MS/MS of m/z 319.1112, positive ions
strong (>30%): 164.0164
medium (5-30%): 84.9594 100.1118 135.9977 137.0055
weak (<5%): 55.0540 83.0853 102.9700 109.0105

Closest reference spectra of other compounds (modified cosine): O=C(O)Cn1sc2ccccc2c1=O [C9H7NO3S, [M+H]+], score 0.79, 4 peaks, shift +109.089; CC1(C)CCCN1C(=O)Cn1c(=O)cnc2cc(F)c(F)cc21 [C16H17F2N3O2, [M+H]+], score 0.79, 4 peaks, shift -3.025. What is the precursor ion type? [M+H]+. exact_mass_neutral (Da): 318.1038. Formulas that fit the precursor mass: C16H18N2O3S (+0.3 ppm), C14H12F2N6O (-0.4 ppm), C16H15F5O (-1.2 ppm), C13H22ClF3OS (+2.3 ppm), C14H23O4PS (-4.9 ppm); 34 CHNOPSFCl formulas within 5 ppm. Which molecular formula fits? C16H18N2O3S. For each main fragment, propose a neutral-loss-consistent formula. 164.0164 C8H6NOS+, 100.1118 C6H14N+, 55.0540 C4H7+. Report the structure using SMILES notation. CC1CCCCN1C(=O)Cn1c(=O)sc2ccccc2c1=O. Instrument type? Orbitrap ID-X. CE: 60% (normalized).
